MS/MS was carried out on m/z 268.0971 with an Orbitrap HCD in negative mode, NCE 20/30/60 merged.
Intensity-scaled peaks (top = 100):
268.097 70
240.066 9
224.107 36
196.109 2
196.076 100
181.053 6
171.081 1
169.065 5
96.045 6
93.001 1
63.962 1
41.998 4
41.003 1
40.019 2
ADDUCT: [M-H]-
PRECURSOR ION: C16H14NO3-
NEUTRAL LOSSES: C2H4 (ethylene) to 240.066, CO2 (carbon dioxide) to 224.107
DIAGNOSTIC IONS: 41.998 = cyanate
FORMULA: C16H15NO3
RDBE: 10
SMILES: c1ccc2cc(C(=O)NC3(C(=O)O)CCC3)ccc2c1
